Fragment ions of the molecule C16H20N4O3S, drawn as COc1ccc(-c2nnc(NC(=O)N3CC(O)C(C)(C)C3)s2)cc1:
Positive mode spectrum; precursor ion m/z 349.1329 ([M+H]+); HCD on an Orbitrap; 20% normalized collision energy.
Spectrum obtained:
349.132: 96; 234.033: 48; 208.054: 8; 142.086: 39; 116.107: 100; 98.096: 10; 81.070: 3
